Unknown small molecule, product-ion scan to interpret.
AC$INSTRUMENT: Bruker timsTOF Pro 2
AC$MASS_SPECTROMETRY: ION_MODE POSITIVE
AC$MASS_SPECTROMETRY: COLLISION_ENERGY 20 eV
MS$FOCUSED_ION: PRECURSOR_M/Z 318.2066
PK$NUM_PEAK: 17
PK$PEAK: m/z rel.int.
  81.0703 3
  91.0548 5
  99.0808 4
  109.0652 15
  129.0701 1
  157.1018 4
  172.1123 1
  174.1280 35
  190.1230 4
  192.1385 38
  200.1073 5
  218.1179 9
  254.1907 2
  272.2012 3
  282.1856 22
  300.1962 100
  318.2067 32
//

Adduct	[M+H]+
Formula	C19H27NO3
Smiles	O=C(N1CCCC(CO)(c2ccccc2)C1)C1(O)CCCCC1
Name	1-[3-(hydroxymethyl)-3-phenylpiperidine-1-carbonyl]cyclohexan-1-ol
